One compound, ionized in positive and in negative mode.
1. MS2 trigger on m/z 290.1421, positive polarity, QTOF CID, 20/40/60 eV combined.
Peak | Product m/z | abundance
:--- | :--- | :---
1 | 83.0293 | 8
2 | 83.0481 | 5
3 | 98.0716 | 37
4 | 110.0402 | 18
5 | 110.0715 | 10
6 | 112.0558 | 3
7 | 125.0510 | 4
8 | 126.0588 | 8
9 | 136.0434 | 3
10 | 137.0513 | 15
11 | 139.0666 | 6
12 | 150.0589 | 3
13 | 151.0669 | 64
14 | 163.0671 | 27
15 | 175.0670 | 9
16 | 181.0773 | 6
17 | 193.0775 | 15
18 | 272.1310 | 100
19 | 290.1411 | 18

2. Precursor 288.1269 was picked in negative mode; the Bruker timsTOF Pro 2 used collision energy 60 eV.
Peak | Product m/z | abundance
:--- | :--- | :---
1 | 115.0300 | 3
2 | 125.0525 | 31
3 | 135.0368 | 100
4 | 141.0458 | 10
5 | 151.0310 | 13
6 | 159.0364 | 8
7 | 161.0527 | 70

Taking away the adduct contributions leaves 289.1348 from 290.1421 as [M+H]+, 289.1342 from 288.1269 as [M-H]-.
Formula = C14H16FN5O
Fragments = from the [M+H]+ precursor, 272.1310 C14H15FN5+; 163.0671 C9H8FN2+; 151.0669 C8H8FN2+; 110.0402 C6H5FN+; 98.0716 C4H8N3+
Smiles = c1(CC)nc(CN2CCC(=O)Nc3cc(F)ccc32)n[nH]1
